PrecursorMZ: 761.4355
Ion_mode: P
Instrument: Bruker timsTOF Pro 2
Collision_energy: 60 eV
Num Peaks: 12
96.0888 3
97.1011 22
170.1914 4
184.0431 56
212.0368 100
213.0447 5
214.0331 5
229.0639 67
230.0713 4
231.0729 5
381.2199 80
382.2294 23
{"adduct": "[2M+H]+", "neutral_mass": "380.2134", "formula": "C20H32N2O3S", "fragments": "381.2199 C20H33N2O3S+, 229.0639 C9H13N2O3S+, 212.0368 C9H10NO3S+, 184.0431 C8H10NO2S+, 97.1011 C7H13+", "rdbe": "6", "groups": "amide, imide, thioether", "smiles": "CCC(C)(C)C1CCC(NC(=O)CN2C(=O)CC3(CCSC3)C2=O)CC1"}
